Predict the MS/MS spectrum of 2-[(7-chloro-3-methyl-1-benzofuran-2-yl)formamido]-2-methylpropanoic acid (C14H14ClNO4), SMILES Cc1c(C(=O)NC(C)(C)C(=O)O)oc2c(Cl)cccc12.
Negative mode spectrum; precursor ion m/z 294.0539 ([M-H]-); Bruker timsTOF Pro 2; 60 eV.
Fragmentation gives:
MZ	rel. int.	label
90.0350	125
101.0404	125	C8H5-
103.0552	110	C8H7-
131.0369	684
131.0493	173	C9H7O-
146.0635	427	C9H8NO-
150.9956	279	C8H4ClO-
167.0276	999	C9H8ClO-
CCS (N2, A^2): 172.4
